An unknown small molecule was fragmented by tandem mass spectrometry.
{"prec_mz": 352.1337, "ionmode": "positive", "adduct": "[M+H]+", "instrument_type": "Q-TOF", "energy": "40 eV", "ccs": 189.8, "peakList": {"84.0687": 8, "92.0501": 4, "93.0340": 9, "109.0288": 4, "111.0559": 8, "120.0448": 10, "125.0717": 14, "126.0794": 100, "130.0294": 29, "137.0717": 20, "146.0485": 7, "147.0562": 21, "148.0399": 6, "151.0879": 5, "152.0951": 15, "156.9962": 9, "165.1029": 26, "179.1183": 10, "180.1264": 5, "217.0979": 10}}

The [M+H]+ assignment implies a neutral mass of 352.1337 - 1.0073 = 351.1264 Da.
Accurate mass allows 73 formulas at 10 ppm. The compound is C16H21N3O4S (+3.3 ppm, 8 rings plus double bonds).
Main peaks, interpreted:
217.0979 C12H13N2O2+, loss of C4H9NO2S
156.9962 C6H5O3S+, loss of C10H17N3O
147.0562 C8H7N2O+, loss of C8H15NO3S
126.0794 C6H10N2O+, loss of C10H12NO3S
125.0717 C6H9N2O+, loss of C10H13NO3S
93.0340 C6H5O+, loss of C10H17N3O3S
84.0687 C4H8N2+, loss of C12H14NO4S
Structural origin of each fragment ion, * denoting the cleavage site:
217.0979 *c1ccc(OCc2nnc(C(C)C)o2)cc1
156.9962 *Oc1ccc(S(*)(=O)=O)cc1
126.0794 *Cc1nnc(C(C)C)o1
125.0717 *Cc1nnc(C(C)C)o1
With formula C16H21N3O4S, the structure that explains the spectrum is CC(C)c1nnc(COc2ccc(S(=O)(=O)NCC3CC3)cc2)o1.
